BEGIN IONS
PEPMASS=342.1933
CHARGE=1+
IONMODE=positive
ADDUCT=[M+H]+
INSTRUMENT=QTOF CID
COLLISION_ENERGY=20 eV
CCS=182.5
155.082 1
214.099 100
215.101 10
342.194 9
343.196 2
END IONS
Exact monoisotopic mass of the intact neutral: 341.1852. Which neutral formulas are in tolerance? C16H28N3O3P (-2.4 ppm), C18H23N5O2 (+2.5 ppm), C17H28ClN3O2 (-2.9 ppm), C15H24F5N3 (-8.8 ppm); 32 CHNOPSFCl formulas within 10 ppm. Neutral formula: C18H23N5O2. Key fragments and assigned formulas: 214.099 C12H12N3O+. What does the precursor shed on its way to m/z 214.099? C6H12N2O. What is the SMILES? CC(C)c1c(C(=O)N2CCC(CC(N)=O)C2)cnn1-c1ccccn1.
